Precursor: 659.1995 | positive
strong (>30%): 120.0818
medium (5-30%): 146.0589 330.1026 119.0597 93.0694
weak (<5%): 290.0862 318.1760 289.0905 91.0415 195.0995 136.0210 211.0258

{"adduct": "[2M+H]+", "formula": "C15H15N5O2S", "groups": "aniline nitrogen; sulfonamide; benzene ring", "smiles": "Cc1cccc(C)c1NS(=O)(=O)c1cccc(-n2cnnn2)c1", "instrument": "Bruker timsTOF Pro 2", "collision_energy": "60 eV", "ccs": "239.5"}
